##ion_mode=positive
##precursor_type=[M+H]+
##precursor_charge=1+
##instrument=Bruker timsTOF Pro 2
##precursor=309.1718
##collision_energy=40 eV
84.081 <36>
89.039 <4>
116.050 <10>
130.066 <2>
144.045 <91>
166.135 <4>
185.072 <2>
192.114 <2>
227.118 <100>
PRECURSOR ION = C18H21N4O+
FRAGMENTS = 227.118 C14H15N2O+; 166.135 C9H16N3+; 144.045 C9H6NO+; 116.050 C8H6N+; 84.081 C5H10N+
FORMULA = C18H20N4O
GROUPS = amide, benzene ring, indole, pyrrolidine, pyrazole
SMILES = Cc1cnn(CC2CCCN2C(=O)c2cc3ccccc3[nH]2)c1
